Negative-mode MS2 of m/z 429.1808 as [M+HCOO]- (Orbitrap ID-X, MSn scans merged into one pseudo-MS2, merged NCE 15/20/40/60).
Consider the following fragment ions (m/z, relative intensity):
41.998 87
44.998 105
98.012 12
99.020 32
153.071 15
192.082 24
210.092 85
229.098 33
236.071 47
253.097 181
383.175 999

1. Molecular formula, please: C25H24N2O2
2. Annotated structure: O=C(CNC(=O)c1ccc(-c2ccccc2)cc1)NC1CCCc2ccccc21
